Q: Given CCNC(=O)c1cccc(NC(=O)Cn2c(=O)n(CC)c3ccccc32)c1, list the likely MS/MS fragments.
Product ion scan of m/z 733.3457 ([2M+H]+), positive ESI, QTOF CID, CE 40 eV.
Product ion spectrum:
203.0823 <1.00> [C11H11N2O2+]
367.1770 <0.67> [C20H23N4O3+]
175.0873 <0.45> [C10H11N2O+]
322.1191 <0.32> [C18H16N3O3+]
Ion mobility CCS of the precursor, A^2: 266.9
